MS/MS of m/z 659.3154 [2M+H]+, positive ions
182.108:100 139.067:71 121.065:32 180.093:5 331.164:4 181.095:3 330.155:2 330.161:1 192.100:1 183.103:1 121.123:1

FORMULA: C18H20FN3O2
SMILES: COc1cccc(CC(=O)N2CCN(c3ncccc3F)CC2)c1
INSTRUMENT: Bruker timsTOF Pro 2
COLLISION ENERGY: 60 eV
CCS: 250.4
